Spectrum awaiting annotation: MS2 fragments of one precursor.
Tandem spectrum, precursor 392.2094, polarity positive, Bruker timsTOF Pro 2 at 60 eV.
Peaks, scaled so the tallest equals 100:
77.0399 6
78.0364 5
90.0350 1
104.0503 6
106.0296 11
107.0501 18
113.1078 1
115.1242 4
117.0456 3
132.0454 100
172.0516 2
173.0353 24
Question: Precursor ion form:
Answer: [M+H]+
Question: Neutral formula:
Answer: C22H25N5O2
Question: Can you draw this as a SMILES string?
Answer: CCN1CCN(Cc2ccc(NC(=O)c3cc(-c4cccnc4)on3)cc2)CC1
